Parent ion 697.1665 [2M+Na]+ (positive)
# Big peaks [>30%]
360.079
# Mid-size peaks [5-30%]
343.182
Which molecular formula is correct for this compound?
C15H16FN3O3S
IHD?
9
Instrument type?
Bruker timsTOF Pro 2
Energy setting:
20/40/60 eV combined
Collision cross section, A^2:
254.3
